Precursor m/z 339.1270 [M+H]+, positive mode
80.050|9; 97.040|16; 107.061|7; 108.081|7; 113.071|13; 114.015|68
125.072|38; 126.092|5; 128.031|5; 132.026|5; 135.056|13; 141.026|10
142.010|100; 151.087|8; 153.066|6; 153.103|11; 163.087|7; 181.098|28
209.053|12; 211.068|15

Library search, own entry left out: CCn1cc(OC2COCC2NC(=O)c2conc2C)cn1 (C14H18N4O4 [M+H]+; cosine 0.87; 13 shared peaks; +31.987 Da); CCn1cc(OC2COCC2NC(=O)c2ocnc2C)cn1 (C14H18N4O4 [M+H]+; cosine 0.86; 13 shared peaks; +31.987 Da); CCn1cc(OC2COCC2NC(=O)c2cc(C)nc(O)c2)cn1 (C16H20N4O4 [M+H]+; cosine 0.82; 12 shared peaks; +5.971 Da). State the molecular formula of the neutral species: C15H16F2N4O3. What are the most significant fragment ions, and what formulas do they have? 211.068 C10H9F2N2O+; 209.053 C10H7F2N2O+; 151.087 C8H11N2O+; 142.010 C6H2F2NO+; 141.026 C6H3F2N2+; 114.015 C5H2F2N+; 113.071 C5H9N2O+; 107.061 C6H7N2+. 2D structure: CCn1cc(OC2COCC2NC(=O)c2ncc(F)cc2F)cn1. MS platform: Bruker timsTOF Pro 2. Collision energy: 40 eV. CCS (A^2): 175.0.
